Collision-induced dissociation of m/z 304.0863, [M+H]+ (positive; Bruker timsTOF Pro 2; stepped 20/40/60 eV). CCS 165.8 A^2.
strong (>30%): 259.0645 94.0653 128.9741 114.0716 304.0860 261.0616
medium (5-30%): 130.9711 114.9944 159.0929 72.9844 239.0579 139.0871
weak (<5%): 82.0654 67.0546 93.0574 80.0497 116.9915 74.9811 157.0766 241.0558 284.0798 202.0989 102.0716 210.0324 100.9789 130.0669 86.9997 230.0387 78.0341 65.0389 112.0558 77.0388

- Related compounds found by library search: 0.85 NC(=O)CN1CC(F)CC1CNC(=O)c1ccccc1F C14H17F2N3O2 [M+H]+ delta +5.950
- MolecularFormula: C12H15ClFN3O3
- Observed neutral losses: CH3NO (formamide (or NH3 + CO)) to 259.0645
- Propose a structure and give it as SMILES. NC(=O)CN1CC(F)CC1CNC(=O)c1ccc(Cl)o1
